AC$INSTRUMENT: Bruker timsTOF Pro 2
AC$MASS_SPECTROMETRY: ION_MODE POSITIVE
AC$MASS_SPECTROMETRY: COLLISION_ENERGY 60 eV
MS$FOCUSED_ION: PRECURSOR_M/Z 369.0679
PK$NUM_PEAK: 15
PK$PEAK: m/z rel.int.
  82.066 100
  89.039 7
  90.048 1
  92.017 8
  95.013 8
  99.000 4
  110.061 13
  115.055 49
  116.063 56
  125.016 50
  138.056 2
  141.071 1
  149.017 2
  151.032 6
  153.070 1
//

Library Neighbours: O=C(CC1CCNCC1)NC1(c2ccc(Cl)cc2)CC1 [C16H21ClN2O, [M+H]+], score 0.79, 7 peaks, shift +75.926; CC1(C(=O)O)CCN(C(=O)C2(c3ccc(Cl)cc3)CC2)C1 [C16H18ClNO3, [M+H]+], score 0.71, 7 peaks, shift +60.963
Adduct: [M+H]+
Formula: C16H17ClN2O4S
Fragments: 116.063 C9H8+; 115.055 C9H7+; 110.061 C6H8NO+; 95.013 C5H3O2+; 92.017 C2H6NOS+
Smiles: CN(C)S(=O)(=O)c1ccc(C(=O)NC2CC2c2ccc(Cl)cc2)o1
